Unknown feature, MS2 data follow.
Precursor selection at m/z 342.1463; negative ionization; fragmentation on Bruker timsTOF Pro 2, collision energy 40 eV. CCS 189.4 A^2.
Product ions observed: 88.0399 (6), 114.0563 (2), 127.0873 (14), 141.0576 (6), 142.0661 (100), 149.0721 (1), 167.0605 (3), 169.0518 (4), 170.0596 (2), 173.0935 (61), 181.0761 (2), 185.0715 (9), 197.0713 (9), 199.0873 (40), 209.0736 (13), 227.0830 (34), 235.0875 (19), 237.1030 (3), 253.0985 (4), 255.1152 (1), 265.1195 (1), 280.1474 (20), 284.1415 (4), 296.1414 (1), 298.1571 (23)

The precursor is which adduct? [M-H]-
Monoisotopic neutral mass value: 343.1532
Exercise: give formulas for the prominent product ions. 298.1571 C17H20N3O2-; 280.1474 C17H18N3O-; 235.0875 C15H11N2O-; 227.0830 C13H11N2O2-; 199.0873 C12H11N2O-; 173.0935 C7H13N2O3-; 142.0661 C10H8N-; 127.0873 C6H11N2O-
Which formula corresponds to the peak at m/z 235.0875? C15H11N2O-
Annotated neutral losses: CO2 (carbon dioxide) to 298.1571
Identify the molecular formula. C18H21N3O4
Enter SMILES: CN(CC(=O)O)C1CN(C(=O)c2ccc(-c3ccccc3)[nH]2)CC1O
